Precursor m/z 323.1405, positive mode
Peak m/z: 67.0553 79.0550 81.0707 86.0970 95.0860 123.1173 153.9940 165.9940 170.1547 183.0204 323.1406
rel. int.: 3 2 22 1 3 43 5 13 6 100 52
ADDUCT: [M+H]+
NEUTRAL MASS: 322.1327
FORMULA: C14H21F3N2OS
FRAGMENTS: 183.0204 C5H6F3N2S+, 170.1547 C10H20NO+, 165.9940 C5H3F3NS+, 123.1173 C9H15+, 81.0707 C6H9+
GROUPS: alcohol, secondary amine, thiazole, trifluoromethyl
NAME: {1-[2-methyl-1-({[4-(trifluoromethyl)-1,3-thiazol-2-yl]methyl}amino)propyl]cyclobutyl}methanol
SMILES: CC(C)C(NCc1nc(C(F)(F)F)cs1)C1(CO)CCC1
INSTRUMENT: Bruker timsTOF Pro 2
COLLISION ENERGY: 20 eV
CCS: 170.4
